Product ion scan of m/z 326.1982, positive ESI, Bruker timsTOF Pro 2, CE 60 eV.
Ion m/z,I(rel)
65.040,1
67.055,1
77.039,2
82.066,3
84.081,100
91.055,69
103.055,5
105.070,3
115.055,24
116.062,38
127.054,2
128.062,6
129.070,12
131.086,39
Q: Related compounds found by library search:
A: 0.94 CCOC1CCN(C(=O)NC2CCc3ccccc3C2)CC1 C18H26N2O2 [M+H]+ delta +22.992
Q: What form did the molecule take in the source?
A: [M+H]+
Q: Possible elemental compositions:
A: C18H23N5O (+2.0 ppm), C12H25F2N5O3 (-5.0 ppm), C13H29FN3O3P (-6.6 ppm), C12H28ClN5O3 (+8.8 ppm), C11H28N5O4P (+9.3 ppm); 21 CHNOPSFCl formulas within 10 ppm
Q: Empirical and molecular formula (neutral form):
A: C18H23N5O
Q: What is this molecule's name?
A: N-[(4-cyclopropylphenyl)methyl]-3-(1H-1,2,4-triazol-1-yl)piperidine-1-carboxamide
Q: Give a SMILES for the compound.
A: O=C(NCc1ccc(C2CC2)cc1)N1CCCC(n2cncn2)C1
